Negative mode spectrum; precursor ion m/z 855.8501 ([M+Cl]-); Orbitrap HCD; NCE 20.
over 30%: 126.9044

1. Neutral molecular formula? C19H26I3N3O9
2. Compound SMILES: CC(=O)N(CC(O)CO)c1c(I)c(C(=O)NCC(O)CO)c(I)c(C(=O)NCC(O)CO)c1I
3. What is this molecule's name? iohexol
